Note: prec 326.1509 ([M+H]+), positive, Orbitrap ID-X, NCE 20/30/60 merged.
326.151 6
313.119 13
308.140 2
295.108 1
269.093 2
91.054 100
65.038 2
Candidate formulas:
C13H22F3N3OS (+0.2 ppm), C15H26ClF2NS (-1.9 ppm), C10H21ClFN7O2 (+2.1 ppm), C18H19N3O3 (+3.0 ppm); 18 CHNOPSFCl formulas within 5 ppm
So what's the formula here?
C18H19N3O3
Name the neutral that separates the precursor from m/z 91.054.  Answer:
C11H13N3O3
Key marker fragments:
91.054 = benzyl/tropylium
Rings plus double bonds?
11
Compound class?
Organoheterocyclic compounds > Pyridines and derivatives > Pyridinecarboxylic acids and derivatives
Substructures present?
amide, benzene ring, pyridine
SMILES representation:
CNC(=O)c1cc(C(=O)NC2CC2)cn(Cc2ccccc2)c1=O
